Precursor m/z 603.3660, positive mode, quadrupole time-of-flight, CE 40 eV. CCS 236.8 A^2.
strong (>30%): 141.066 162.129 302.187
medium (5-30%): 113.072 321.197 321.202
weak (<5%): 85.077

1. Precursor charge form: [2M+H]+
2. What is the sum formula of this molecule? C17H23N3O2
3. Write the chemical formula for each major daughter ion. 302.187 C17H24N3O2+, 162.129 C11H16N+, 141.066 C6H9N2O2+
4. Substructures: amide, lactam, secondary amine, benzene ring, piperazine, pyrrolidine
5. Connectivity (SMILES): c1(C2CCCN2C(=O)CN2CCNCC2=O)ccccc1C
